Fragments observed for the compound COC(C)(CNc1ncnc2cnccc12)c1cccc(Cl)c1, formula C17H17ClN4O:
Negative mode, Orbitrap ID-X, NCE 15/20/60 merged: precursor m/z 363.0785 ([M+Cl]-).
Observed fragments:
327.102	100
295.074	11
268.064	4
158.059	6
126.002	2
